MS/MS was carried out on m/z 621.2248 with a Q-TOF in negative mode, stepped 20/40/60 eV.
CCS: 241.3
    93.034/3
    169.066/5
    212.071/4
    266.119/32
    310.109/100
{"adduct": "[2M-H]-", "neutral_mass": "311.1158", "formula": "C18H17NO4", "fragments": "310.109 C18H16NO4-; 266.119 C17H16NO2-; 169.066 C12H9O-", "smiles": "O=C(O)C1CCN(C(=O)c2cccc(Oc3ccccc3)c2)C1"}
